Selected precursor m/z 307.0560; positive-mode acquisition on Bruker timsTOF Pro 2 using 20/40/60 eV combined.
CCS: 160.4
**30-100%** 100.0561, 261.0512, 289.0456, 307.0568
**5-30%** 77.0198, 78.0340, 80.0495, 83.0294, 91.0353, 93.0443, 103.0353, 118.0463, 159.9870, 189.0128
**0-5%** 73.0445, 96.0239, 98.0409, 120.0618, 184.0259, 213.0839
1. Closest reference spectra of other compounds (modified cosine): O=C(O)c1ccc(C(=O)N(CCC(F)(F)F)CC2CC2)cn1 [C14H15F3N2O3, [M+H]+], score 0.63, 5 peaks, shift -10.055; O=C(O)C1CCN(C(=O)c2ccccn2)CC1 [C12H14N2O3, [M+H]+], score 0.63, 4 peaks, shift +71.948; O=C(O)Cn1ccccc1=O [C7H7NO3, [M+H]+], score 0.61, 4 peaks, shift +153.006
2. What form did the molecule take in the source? [M+H]+
3. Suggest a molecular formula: C11H12F2N2O4S
4. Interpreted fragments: 289.0456 C11H11F2N2O3S+, 261.0512 C10H11F2N2O2S+, 100.0561 C5H7FN+
5. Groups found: carboxylic acid; sulfonamide; pyridine
6. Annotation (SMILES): C(CNS(=O)(=O)c1ccc(C(=O)O)nc1)C1CC1(F)F
